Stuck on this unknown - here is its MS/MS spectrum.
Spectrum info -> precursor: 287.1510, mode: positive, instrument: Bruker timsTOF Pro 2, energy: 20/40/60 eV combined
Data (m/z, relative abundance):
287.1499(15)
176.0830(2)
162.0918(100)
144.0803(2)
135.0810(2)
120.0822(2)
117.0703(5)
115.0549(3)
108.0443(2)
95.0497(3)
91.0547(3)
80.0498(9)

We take [M+H-CH3OH]+, so the intact neutral weighs 287.1510 + 31.0189 = 318.1699 Da.
My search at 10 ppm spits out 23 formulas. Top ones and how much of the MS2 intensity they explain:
C16H22N4O3 +2.4 ppm, 100%
C10H23N8O2P +5.6 ppm, 100%
C9H19FN10O2 +7.2 ppm, 100%
C11H20F2N8O -9.0 ppm, 100%
Rather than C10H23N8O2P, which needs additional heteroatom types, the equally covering C16H22N4O3 is selected (+2.4 ppm, RDBE 8).
Annotated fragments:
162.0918 C10H12NO+, loss of C5H7N3O
95.0497 C6H7O+, loss of C9H12N4O
80.0498 C5H6N+, loss of C10H13N3O2
Matched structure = N-[1-(1-{[5-(methoxymethyl)furan-2-yl]methyl}pyrrolidin-3-yl)-1H-pyrazol-3-yl]acetamide, C16H22N4O3, COCc1ccc(CN2CCC(n3ccc(NC(C)=O)n3)C2)o1
